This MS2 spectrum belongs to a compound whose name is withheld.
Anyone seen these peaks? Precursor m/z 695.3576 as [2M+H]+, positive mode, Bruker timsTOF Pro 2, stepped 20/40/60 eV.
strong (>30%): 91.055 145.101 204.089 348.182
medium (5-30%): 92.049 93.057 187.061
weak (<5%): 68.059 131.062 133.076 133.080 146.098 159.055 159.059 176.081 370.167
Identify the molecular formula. C20H21N5O
Which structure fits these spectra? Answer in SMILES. c1cncc(Cn2cc(C(=O)NC(c3ccccc3)C3CCC3)nn2)c1
